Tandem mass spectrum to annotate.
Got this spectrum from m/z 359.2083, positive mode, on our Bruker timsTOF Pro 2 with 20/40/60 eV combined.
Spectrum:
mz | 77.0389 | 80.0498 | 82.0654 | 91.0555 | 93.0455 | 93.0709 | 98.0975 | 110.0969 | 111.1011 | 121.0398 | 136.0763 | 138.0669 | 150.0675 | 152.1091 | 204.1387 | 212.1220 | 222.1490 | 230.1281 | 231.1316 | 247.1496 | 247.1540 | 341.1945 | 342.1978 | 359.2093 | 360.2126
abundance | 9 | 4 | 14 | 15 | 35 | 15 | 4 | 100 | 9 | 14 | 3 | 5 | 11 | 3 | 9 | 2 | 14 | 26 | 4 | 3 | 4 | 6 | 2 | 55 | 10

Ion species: [M+H]+. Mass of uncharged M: 358.2005. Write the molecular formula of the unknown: C19H26N4O3. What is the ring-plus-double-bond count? 9. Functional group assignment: amide; alcohol; pyrrolidine. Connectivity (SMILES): Cc1cnc(C(=O)N2CCC(NC(=O)CC3(O)CCC3)C23CCC3)cn1.
